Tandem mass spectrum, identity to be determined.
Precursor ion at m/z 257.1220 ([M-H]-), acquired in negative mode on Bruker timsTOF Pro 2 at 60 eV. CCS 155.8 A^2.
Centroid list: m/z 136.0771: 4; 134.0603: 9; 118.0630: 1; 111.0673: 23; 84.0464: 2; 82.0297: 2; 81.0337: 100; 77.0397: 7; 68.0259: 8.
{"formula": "C11H16F2N4O", "smiles": "CN(Cc1ncn[nH]1)C(=O)C1CCC(F)(F)CC1"}
